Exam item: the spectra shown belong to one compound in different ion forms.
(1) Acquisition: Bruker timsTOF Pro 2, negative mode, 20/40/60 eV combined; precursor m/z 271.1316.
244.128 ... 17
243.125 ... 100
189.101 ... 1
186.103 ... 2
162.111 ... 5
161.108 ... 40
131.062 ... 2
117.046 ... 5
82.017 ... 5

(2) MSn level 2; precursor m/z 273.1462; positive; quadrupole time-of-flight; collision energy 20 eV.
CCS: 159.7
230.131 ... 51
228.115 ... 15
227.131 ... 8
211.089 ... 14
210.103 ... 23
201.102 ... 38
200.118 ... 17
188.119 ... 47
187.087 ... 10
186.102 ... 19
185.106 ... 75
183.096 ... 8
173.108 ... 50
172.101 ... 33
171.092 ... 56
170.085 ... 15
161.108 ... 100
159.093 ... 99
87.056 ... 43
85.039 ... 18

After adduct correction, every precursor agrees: 272.1389 from 271.1316 as [M-H]-; 272.1389 from 273.1462 as [M+H]+.
Give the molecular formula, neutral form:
C13H16N6O
Exercise: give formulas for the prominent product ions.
from the [M-H]- precursor, 161.108 C10H13N2-, 117.046 C7H5N2-
Top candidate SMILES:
O=C(Cn1cnnn1)Nc1ccccc1N1CCCC1
